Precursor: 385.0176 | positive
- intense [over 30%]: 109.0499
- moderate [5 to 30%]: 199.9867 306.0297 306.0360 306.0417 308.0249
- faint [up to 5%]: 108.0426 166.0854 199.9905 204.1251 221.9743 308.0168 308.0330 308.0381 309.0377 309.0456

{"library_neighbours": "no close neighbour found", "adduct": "[M+Na]+", "formula": "C13H19BrN2O3S", "fragments": "306.0360 C12H16BrN2NaO+; 109.0499 C4H8NNaO+", "rdbe": "5", "groups": "amide, aniline nitrogen, sulfonamide, benzene ring, aryl bromide", "smiles": "Brc1ccc(N(CC(=O)NC(C)C)S(C)(=O)=O)cc1C", "instrument": "Bruker timsTOF Pro 2", "collision_energy": "40 eV", "ccs": "183.7"}
